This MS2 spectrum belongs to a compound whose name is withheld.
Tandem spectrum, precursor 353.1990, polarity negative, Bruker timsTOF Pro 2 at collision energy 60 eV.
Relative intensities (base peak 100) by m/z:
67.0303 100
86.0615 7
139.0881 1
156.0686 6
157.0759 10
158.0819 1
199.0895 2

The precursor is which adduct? [M-H]-. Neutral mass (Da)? 354.2056. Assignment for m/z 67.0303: C3H3N2-. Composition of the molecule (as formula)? C20H26N4O2. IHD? 10. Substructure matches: amide, benzene ring, piperidine, pyrazole. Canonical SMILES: CC(C)C(=O)N1CCC(NC(=O)c2ccc(Cn3cccn3)cc2)CC1.
